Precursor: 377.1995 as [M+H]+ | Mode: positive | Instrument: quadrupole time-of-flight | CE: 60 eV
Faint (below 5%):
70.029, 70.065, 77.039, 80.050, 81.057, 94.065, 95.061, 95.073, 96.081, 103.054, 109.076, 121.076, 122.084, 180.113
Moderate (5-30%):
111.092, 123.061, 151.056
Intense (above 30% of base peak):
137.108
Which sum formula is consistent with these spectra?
C19H25FN4O3
Give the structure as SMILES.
C(=O)(NCCc1cc(F)cc2c1OCOC2)NC(C)c1c(C)nn(C)c1C
